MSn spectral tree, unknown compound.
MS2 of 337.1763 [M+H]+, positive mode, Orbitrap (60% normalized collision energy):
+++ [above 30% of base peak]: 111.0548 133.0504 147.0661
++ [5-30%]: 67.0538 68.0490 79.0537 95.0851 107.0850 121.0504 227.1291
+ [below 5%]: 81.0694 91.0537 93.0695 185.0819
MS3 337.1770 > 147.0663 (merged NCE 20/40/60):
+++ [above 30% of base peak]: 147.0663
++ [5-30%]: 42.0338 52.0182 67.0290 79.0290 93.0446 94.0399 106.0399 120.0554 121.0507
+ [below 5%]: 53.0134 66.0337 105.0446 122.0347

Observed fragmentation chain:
C18H21N6O+ -(C11H14N2O)-> C7H7N4+
Based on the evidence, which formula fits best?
C18H20N6O
Molecule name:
2-(3a-{[(4-methylpyrimidin-2-yl)oxy]methyl}-octahydrocyclopenta[c]pyrrol-2-yl)pyrimidine-4-carbonitrile
Please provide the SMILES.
Cc1ccnc(OCC23CCCC2CN(c2nccc(C#N)n2)C3)n1
